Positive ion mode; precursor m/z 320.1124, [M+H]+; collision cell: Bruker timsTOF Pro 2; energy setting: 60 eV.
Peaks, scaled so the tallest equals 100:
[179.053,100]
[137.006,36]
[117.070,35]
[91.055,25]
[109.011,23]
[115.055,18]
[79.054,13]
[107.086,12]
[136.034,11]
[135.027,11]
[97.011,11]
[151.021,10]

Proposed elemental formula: C17H18FNO2S
Which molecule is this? N-(2-fluoro-6-methoxyphenyl)-5-methyl-4,5,6,7-tetrahydro-1-benzothiophene-2-carboxamide
Identify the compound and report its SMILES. C1Cc2sc(C(=O)Nc3c(F)cccc3OC)cc2CC1C
